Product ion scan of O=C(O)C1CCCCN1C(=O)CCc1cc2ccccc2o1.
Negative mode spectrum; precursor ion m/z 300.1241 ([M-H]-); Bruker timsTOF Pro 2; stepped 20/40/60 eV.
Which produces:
strong (>30%): 128.0719 256.1340 300.1237
medium (5-30%): 117.0347 143.0504
weak (<5%): 150.0927 282.1136
